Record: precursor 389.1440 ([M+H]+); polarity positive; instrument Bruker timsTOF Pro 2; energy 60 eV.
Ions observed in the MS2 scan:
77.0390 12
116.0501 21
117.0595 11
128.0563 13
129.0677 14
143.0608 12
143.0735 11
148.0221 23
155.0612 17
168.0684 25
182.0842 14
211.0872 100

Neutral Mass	388.1358
Precursor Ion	C22H21N4OS+
Fragments	211.0872 C13H11N2O+; 182.0842 C12H10N2+; 168.0684 C11H8N2+; 155.0612 C10H7N2+; 148.0221 C8H6NS+
Formula	C22H20N4OS
Rdbe	15
Groups	amide, benzene ring, pyrazole, thiazole
Smiles	CN(Cc1nc2ccccc2s1)C(=O)c1cc(C2CC2)nn1-c1ccccc1
